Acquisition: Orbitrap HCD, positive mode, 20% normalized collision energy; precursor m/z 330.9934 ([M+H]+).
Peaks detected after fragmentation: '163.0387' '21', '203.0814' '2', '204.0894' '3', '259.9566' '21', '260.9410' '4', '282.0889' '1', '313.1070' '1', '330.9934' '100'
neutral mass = 329.9865
formula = C11H11IN2O2
smiles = CCc1nnc(-c2ccc(OC)c(I)c2)o1
